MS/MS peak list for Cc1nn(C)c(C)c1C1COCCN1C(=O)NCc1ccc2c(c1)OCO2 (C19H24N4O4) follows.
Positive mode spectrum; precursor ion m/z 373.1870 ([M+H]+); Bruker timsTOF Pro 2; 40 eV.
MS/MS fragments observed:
Big peaks (> 30 %): 86.0609 135.0444
Mid-size peaks (5–30 %): 111.0924 153.1028 196.1450
Small peaks (≤ 5 %): 222.1241
